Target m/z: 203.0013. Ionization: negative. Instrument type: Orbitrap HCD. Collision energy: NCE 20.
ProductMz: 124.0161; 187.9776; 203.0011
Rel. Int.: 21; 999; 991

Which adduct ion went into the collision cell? [M-H]-. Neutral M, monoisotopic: 204.0092. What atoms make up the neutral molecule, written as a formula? C7H8O5S. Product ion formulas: 187.9776 C6H4O5S-. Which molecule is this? 4-hydroxy-3-methoxybenzenesulfonic acid. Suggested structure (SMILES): COc1cc(S(=O)(=O)O)ccc1O.
